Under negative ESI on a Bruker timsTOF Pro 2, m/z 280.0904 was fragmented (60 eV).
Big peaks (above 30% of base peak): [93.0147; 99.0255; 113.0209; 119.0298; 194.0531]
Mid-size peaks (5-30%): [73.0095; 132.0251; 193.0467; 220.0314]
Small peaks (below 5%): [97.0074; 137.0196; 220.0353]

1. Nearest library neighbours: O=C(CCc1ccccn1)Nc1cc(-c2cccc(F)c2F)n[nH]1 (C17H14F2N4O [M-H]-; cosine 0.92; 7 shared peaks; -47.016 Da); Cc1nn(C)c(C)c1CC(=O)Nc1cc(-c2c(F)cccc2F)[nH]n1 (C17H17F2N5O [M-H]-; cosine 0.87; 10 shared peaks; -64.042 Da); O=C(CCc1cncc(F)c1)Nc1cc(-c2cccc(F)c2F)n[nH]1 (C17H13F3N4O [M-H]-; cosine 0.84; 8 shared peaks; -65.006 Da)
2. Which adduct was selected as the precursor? [M-H]-
3. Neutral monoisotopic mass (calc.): 281.0976
4. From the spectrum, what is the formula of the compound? C13H13F2N3O2
5. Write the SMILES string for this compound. CCOCC(=O)Nc1cc(-c2cccc(F)c2F)n[nH]1
6. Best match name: N-[3-(2,3-difluorophenyl)-1H-pyrazol-5-yl]-2-ethoxyacetamide
